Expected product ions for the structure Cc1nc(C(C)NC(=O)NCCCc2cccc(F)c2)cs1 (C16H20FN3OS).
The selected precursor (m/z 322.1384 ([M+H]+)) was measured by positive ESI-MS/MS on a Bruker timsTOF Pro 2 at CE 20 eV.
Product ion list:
high:
126.038 [C6H8NS+], 143.064 [C6H11N2S+]
mid:
169.043 [C7H9N2OS+]
low:
154.103 [C9H13FN+], 322.138 [C16H21FN3OS+]
